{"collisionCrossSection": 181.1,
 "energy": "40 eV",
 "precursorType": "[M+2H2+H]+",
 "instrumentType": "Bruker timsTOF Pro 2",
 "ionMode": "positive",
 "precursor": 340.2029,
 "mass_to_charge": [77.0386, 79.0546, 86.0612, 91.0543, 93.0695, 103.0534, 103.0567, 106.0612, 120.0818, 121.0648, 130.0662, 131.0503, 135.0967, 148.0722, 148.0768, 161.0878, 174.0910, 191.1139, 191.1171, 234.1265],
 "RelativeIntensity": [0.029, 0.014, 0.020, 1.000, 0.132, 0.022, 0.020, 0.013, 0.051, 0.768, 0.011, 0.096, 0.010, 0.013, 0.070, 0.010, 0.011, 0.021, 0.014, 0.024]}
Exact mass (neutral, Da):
335.1645
Provide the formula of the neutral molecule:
C17H22FN3O3
Predicted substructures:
amide, lactam, benzene ring
Structural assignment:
C(CF)CN(CC(=O)NC)C(=O)c1ccc2c(c1)CCC(=O)N2C
